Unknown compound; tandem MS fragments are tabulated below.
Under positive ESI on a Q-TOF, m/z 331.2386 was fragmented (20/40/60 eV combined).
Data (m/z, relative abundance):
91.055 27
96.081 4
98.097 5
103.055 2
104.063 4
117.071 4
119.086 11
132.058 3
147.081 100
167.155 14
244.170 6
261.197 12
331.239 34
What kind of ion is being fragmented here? [M+H]+
Which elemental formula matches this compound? C20H30N2O2
Molecular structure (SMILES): C(=O)(NCC1CCCN(C(=O)c2ccc(C(C)C)cc2)C1)C(C)C
